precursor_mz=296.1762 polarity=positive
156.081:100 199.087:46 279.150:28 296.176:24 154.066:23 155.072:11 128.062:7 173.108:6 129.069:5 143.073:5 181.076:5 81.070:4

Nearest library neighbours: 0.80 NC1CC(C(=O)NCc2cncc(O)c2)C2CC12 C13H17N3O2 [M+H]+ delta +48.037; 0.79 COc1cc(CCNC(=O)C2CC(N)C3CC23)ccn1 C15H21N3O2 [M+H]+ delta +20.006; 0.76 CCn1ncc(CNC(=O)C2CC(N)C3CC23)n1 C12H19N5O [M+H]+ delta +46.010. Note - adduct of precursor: [M+H]+. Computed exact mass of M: 295.1685. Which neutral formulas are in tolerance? C18H21N3O (+1.6 ppm), C8H19F2N9O (+2.9 ppm), C16H26NO2P (-4.0 ppm), C12H26ClN3O3 (+9.0 ppm); 16 CHNOPSFCl formulas within 10 ppm. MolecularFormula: C18H21N3O. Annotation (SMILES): NC1CC(C(=O)NCCc2ccc3ncccc3c2)C2CC12. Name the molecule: rac-(1R,2R,4S,5S)-4-amino-N-[2-(quinolin-6-yl)ethyl]bicyclo[3.1.0]hexane-2-carboxamide. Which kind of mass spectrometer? Bruker timsTOF Pro 2. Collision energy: 20/40/60 eV combined. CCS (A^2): 163.3.
